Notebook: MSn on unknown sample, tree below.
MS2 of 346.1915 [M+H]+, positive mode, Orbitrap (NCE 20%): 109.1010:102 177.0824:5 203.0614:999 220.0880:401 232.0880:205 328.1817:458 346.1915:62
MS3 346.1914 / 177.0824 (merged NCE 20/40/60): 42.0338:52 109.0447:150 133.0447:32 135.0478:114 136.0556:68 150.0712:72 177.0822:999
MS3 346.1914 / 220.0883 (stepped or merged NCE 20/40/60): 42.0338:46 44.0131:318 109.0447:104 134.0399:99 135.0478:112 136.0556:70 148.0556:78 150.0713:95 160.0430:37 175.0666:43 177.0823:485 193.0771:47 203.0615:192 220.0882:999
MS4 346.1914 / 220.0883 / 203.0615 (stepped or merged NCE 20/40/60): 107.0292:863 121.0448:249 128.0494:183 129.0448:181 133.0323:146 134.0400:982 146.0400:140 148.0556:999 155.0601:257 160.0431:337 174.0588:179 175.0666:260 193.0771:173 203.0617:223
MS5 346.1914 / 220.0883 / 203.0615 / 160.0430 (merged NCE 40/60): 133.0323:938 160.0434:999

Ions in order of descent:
C19H25FN3O2+, minus C9H15NO2 gives C10H10FN2+
C19H25FN3O2+, minus C8H14O gives C11H11FN3O+, minus H3N gives C11H8FN2O+, minus C2H3O gives C9H5FN2+
- Molecular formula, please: C19H24FN3O2
- Enter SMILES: Cn1cc(-c2ccc(F)c(C(=O)NCC3(C)CCCCC3O)c2)cn1
